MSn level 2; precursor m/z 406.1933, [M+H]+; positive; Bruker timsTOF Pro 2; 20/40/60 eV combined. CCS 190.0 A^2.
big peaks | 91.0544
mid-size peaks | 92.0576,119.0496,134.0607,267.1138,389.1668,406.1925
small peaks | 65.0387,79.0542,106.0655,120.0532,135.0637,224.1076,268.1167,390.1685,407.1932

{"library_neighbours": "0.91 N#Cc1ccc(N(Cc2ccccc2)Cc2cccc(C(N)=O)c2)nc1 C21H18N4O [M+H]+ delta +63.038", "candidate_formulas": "C24H24FN3O2 (+1.9 ppm), C16H23N9O4 (-3.2 ppm), C14H31NO12 (+3.5 ppm), C22H23F4N3 (+7.9 ppm); 104 CHNOPSFCl formulas within 10 ppm", "formula": "C24H24FN3O2", "fragments": "389.1668 C24H22FN2O2+, 267.1138 C16H15N2O2+, 119.0496 C8H7O+, 91.0544 C7H7+", "neutral_losses": "H3N (ammonia) to 389.1668", "smiles": "NC(=O)c1cccc(CN(Cc2ccccc2)C(=O)NCCc2ccc(F)cc2)c1", "name": "3-{[benzyl({[2-(4-fluorophenyl)ethyl]carbamoyl})amino]methyl}benzamide"}
